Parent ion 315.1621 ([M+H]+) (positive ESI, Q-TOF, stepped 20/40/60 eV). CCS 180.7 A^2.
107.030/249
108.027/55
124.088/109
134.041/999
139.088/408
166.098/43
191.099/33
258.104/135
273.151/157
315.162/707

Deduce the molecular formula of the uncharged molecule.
C17H19FN4O
Identify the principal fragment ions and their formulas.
273.151 C15H18FN4+, 258.104 C14H13FN3O+, 139.088 C7H11N2O+, 134.041 C8H5FN+, 107.030 C7H4F+
Give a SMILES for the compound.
Cc1nnc(C2CCCN(Cc3ccc(F)c(C#N)c3)C2C)o1
